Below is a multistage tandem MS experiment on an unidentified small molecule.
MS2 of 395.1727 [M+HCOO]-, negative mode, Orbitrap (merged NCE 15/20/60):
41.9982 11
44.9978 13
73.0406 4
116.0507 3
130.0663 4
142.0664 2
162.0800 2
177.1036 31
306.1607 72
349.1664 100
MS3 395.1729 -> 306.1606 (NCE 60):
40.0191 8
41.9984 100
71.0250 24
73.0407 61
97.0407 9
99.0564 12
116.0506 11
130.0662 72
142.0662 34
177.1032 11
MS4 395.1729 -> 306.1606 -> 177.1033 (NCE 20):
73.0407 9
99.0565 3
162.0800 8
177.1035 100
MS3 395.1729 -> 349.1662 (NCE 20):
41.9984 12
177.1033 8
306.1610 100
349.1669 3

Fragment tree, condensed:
C21H23N4O4- -(C2H3NO3)-> C19H20N3O- -(C9H7N)-> C10H13N2O-
C21H23N4O4- -(CH2O2)-> C20H21N4O2-
{"formula": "C20H22N4O2", "smiles": "c12ccccc1c(CC(NC(N)=O)C(=O)NC(C)c1ccccc1)c[nH]2"}
